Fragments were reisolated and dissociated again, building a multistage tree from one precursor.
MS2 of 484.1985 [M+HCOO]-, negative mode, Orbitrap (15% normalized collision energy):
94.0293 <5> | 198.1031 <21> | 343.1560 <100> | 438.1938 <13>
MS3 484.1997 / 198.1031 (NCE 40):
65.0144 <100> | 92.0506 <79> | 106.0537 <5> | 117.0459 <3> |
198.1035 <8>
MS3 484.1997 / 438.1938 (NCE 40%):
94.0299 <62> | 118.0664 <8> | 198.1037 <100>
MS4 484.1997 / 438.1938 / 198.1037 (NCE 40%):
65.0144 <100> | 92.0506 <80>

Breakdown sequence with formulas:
C27H26N5O4-, minus C15H14N2O4 gives C12H12N3-
C27H26N5O4-, minus CH2O2 gives C26H24N5O2-, minus C14H12N2O2 gives C12H12N3-
Q: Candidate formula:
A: C26H25N5O2
Q: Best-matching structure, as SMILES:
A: O=C(Nc1cc(C2CC2)nn1-c1ccccc1)NC(Cn1ccccc1=O)c1ccccc1
